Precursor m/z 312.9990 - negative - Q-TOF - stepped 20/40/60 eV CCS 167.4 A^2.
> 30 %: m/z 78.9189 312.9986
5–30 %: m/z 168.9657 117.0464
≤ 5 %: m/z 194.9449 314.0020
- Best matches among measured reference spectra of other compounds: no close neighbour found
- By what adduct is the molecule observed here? [M-H]-
- What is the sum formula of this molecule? C15H11BrN2O
- Elemental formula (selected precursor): C15H10BrN2O-
- Main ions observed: 194.9449 C8H4BrO-; 168.9657 C7H6Br-; 117.0464 C7H5N2-; 78.9189 Br-
- Molecular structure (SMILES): N#Cc1ccc(NC(=O)Cc2ccc(Br)cc2)cc1
